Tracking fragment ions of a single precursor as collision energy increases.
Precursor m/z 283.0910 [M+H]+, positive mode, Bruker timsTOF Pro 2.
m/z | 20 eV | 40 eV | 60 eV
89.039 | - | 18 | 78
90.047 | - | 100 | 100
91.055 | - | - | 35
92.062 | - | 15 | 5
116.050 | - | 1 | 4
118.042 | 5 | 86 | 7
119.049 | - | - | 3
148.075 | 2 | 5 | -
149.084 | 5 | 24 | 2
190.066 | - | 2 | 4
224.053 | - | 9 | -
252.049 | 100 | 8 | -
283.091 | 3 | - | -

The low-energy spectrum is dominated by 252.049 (C15H10NOS+), the high-energy spectrum by 90.047 (C7H6+).
{"fragments": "252.049 C15H10NOS+; 149.084 C9H11NO+; 118.042 C8H6O+; 92.062 C7H8+; 91.055 C7H7+; 90.047 C7H6+; 89.039 C7H5+", "formula": "C16H14N2OS", "smiles": "CNC(=O)c1cccc(CSc2cccc(C#N)c2)c1"}
